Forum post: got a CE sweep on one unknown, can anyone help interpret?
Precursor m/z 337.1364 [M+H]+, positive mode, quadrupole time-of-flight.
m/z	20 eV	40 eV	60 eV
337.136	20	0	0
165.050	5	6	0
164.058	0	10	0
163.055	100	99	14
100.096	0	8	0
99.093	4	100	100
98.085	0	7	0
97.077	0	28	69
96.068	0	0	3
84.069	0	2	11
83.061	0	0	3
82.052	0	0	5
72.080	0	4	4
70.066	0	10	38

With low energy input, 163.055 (C5H11N2O2S+) is the prominent product ion; with high energy input, 99.093 (C5H11N2+) is.
{"formula": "C12H24N4O3S2", "smiles": "CSCC(=O)N1CCN(S(=O)(=O)N2CCN(C)CC2)CC1", "name": "1-{4-[(4-methylpiperazin-1-yl)sulfonyl]piperazin-1-yl}-2-(methylsulfanyl)ethan-1-one"}
